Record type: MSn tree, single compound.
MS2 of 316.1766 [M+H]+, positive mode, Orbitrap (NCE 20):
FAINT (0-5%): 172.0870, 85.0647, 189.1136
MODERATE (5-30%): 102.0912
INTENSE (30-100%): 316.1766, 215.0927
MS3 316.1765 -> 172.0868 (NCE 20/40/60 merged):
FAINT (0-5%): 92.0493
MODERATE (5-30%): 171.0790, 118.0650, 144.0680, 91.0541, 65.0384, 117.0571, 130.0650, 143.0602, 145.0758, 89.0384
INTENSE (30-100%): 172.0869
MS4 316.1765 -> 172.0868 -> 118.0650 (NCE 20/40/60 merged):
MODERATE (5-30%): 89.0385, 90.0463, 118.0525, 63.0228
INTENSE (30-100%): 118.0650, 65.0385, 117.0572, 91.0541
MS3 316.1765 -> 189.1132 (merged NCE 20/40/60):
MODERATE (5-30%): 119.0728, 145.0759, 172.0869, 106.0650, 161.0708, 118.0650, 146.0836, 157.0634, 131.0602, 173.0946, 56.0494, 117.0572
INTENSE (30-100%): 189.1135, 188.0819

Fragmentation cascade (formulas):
C16H22N5O2+ -(C6H12N2O2)-> C10H10N3+ -(C2H2N2)-> C8H8N+
C16H22N5O2+ -(C6H9NO2)-> C10H13N4+
Which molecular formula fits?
C16H21N5O2
Report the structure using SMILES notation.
Cn1nccc1-c1ccc(CNC(=O)NC2CCOCC2)cn1
